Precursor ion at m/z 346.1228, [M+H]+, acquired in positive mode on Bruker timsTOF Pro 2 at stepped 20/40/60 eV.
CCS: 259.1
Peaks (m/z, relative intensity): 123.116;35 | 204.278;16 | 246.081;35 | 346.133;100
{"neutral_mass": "345.1147", "fragments": "246.081 C13H14N2OS+", "formula": "C17H19N3O3S", "rdbe": "10", "smiles": "NS(=O)(=O)c1cc(C(=O)N2CCCCC2c2ccccc2)ccn1"}
